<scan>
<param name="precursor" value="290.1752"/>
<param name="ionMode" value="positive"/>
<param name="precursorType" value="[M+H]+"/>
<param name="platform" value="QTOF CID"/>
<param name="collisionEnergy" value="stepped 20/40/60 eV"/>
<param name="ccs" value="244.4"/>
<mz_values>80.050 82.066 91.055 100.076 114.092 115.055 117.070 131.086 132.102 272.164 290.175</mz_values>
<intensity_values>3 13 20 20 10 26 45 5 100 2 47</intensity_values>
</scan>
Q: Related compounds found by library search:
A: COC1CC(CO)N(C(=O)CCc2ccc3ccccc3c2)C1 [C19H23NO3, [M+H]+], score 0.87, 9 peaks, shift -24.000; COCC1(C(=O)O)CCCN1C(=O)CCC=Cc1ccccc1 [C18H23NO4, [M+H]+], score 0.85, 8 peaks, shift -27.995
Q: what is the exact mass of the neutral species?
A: 289.1678
Q: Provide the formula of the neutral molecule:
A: C17H23NO3
Q: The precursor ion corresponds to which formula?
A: C17H24NO3+
Q: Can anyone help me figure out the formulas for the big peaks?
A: 132.102 C6H14NO2+, 131.086 C10H11+, 117.070 C9H9+, 115.055 C9H7+, 114.092 C6H12NO+, 100.076 C5H10NO+, 91.055 C7H7+, 82.066 C5H8N+
Q: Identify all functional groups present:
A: amide, alcohol, methoxy, benzene ring, pyrrolidine
Q: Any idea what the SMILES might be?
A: COC1CC(CO)N(C(=O)CCC=Cc2ccccc2)C1
